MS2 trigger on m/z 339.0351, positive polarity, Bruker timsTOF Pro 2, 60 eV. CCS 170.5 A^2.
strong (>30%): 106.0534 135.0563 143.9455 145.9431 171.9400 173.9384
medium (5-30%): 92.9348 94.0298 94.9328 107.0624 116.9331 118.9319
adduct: [M+H]+
formula: C14H15BrN2O3
groups: amide, methoxy, benzene ring, aryl bromide
smiles: COc1ccccc1OCCNC(=O)c1cc(Br)c[nH]1
